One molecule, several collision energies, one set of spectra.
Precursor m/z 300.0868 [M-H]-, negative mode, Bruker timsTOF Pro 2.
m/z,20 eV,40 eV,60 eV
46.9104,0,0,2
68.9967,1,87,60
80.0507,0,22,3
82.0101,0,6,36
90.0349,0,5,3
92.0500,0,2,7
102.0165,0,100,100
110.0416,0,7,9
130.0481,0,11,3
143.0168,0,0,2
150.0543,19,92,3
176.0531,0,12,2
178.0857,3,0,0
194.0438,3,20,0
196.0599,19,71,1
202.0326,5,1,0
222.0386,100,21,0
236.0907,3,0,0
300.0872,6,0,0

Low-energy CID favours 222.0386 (C8H7F3NO3-), whereas high-energy CID favours 102.0165 (C4H2F2N-).
Assigned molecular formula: C11H15F4NO4
SMILES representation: O=C(O)C1CC(C(F)(F)F)CCN1C(=O)OCCCF
